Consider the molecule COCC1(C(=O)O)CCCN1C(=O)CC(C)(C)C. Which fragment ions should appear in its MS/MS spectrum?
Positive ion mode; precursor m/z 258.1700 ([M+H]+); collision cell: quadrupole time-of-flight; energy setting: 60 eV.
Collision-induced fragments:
65.039 <21> (C5H5+), 67.042 <125> (C4H5N+), 68.050 <54> (C4H6N+), 80.050 <114> (C5H6N+), 81.057 <21> (C5H7N+), 82.029 <49> (C4H4NO+), 82.066 <1000> (C5H8N+), 84.082 <21> (C5H10N+), 85.065 <77> (C5H9O+), 86.060 <66> (C4H8NO+), 99.044 <28> (C5H7O2+), 100.040 <32> (C4H6NO2+), 100.076 <123> (C5H10NO+), 110.060 <197> (C6H8NO+), 114.092 <459> (C6H12NO+), 128.071 <52> (C6H10NO2+)
